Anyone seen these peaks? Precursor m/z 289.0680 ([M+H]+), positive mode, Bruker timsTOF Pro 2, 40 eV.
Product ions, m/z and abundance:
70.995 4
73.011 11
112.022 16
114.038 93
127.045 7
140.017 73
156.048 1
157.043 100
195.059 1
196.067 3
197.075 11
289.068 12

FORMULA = C11H16N2O3S2
SMILES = Cc1nc(C)c(C(=O)NC2(C)CCS(=O)(=O)C2)s1
